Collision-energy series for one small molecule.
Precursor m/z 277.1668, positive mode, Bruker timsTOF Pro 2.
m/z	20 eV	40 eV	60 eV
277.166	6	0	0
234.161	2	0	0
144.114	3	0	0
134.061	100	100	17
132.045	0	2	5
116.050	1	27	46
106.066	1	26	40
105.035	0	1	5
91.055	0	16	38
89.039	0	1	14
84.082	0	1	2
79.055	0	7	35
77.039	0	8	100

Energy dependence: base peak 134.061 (C8H8NO+) at low CE -> 77.039 (C6H5+) at high CE.
- Adduct: [M+H]+
- Annotate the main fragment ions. 134.061 C8H8NO+, 116.050 C8H6N+, 106.066 C7H8N+, 91.055 C7H7+, 89.039 C7H5+, 79.055 C6H7+, 77.039 C6H5+
- Give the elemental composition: C14H20N4O2
- Best-matching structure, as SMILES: CNc1ccccc1C(=O)N1CCC(NC(N)=O)CC1
